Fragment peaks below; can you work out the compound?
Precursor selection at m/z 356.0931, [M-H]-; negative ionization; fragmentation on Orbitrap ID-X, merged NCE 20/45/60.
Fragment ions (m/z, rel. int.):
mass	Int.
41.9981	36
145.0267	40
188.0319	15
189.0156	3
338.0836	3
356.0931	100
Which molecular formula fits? C17H18F3NO2S. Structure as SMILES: C(CO)C(CCNC(=O)c1cccc(C(F)(F)F)c1)c1ccsc1. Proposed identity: N-[5-hydroxy-3-(thiophen-3-yl)pentyl]-3-(trifluoromethyl)benzamide.
